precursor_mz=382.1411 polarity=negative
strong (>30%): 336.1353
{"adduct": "[M+HCOO]-", "formula": "C19H19N3O3", "precursor_ion": "C20H20N3O5-", "fragments": "336.1353 C19H18N3O3-", "smiles": "Cc1ccc(C(=O)NCCCNc2cc(=O)oc3ccccc23)cn1", "instrument": "Orbitrap ID-X", "collision_energy": "20% (normalized)"}
